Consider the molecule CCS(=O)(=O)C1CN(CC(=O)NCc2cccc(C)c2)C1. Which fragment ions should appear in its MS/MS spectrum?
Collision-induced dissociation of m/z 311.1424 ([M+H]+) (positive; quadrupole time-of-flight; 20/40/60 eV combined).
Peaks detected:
- '68.050','0.06'
- '77.039','0.09'
- '79.055','0.08'
- '103.055','0.07'
- '105.070','0.94'
- '148.043','0.02'
- '162.059','1.00'
- '191.118','0.03'
- '205.064','0.06'
- '311.143','0.41'
